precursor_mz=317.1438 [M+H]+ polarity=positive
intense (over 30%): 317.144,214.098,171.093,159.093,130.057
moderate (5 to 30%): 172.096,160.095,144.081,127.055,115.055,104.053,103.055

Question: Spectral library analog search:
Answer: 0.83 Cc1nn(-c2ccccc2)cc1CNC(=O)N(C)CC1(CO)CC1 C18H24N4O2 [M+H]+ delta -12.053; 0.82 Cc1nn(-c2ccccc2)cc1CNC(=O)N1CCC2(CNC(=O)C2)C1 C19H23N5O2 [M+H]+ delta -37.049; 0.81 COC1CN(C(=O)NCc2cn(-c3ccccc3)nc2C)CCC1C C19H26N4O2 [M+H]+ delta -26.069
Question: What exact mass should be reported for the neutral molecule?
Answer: 316.1358
Question: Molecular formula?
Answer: C16H20N4OS
Question: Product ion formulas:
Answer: 214.098 C12H12N3O+; 171.093 C11H11N2+; 159.093 C10H11N2+; 130.057 C5H10N2S+; 104.053 C4H10NS+
Question: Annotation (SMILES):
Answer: Cn1cc(CNC(=O)N2CCSCC2)c(-c2ccccc2)n1
Question: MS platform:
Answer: Bruker timsTOF Pro 2
Question: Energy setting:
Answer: stepped 20/40/60 eV
Question: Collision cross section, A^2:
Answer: 179.8
